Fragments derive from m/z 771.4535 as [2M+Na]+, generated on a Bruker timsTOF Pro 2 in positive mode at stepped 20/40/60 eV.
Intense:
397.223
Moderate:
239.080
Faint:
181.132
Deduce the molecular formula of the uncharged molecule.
C20H30N4O3
Structure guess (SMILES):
CC1(C)CN(C(=O)NCCN2CCc3ccccc3C2=O)CCN1CCO
What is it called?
4-(2-hydroxyethyl)-3,3-dimethyl-N-[2-(1-oxo-1,2,3,4-tetrahydroisoquinolin-2-yl)ethyl]piperazine-1-carboxamide
